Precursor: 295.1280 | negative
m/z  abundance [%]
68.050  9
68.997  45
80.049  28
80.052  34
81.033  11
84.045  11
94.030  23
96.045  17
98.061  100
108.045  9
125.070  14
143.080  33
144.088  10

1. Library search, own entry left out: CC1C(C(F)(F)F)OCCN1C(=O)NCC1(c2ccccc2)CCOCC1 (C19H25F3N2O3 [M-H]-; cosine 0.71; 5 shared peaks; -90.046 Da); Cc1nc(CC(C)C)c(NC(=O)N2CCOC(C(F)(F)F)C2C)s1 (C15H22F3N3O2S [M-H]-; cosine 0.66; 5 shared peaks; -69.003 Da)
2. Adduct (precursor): [M-H]-
3. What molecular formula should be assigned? C12H19F3N2O3
4. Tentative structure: CC(C)(CC(=O)N1CCCC(O)(C(N)=O)C1)C(F)(F)F
5. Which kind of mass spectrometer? Bruker timsTOF Pro 2
6. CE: 60 eV
7. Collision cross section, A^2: 162.7
